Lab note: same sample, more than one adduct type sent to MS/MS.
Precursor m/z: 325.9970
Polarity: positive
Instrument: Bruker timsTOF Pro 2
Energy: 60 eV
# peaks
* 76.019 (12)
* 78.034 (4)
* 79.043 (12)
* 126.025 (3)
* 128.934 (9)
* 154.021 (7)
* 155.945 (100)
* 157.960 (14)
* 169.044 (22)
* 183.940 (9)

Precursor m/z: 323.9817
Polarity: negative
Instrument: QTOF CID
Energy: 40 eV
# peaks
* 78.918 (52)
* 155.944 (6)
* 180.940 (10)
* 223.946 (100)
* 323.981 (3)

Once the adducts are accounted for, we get 324.9897 from 325.9970 as [M+H]+, 324.9890 from 323.9817 as [M-H]-.
Q: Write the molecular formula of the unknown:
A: C12H12BrN3OS
Q: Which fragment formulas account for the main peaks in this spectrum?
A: from the [M+H]+ precursor, 169.044 C7H9N2OS+; 157.960 C5H5BrN+; 155.945 C5H3BrN+; 79.043 C5H5N+; 76.019 C5H2N+
Q: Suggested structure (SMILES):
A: c1(C(=O)Nc2nc(CC)c(C)s2)cncc(Br)c1
